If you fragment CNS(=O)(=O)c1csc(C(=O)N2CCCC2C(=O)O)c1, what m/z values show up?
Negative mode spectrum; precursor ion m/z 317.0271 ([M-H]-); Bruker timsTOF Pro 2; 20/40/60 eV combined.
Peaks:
{"masses": [317.028, 299.016, 273.038, 180.048, 154.031, 93.997, 91.981, 64.971, 63.963], "heights": [87, 10, 100, 14, 3, 54, 35, 26, 12], "ann": ["C11H13N2O5S2-", "C11H11N2O4S2-", "C10H13N2O3S2-", "C9H10NOS-", "", "CH4NO2S-", "CH2NO2S-", "HO2S-", "O2S-"]}
